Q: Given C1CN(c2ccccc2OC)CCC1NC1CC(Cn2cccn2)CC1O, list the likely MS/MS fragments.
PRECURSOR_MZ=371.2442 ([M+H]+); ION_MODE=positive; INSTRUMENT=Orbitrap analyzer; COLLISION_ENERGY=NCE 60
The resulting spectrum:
136.075 : 100 (C8H10NO+); 55.054 : 69 (C4H7+); 162.091 : 64 (C10H12NO+); 190.122 : 60 (C12H16NO+); 121.052 : 40; 174.091 : 31 (C11H12NO+); 134.060 : 25 (C8H8NO+); 130.065 : 14 (C9H8N+); 133.052 : 13; 135.068 : 13; 175.099 : 12 (C11H13NO+); 148.075 : 12 (C9H10NO+); 120.044 : 11 (C7H6NO+); 147.068 : 11; 160.075 : 9 (C10H10NO+); 131.073 : 7 (C9H9N+); 79.054 : 5 (C6H7+); 146.060 : 4 (C9H8NO+); 69.044 : 4 (C3H5N2+); 106.065 : 4 (C7H8N+)
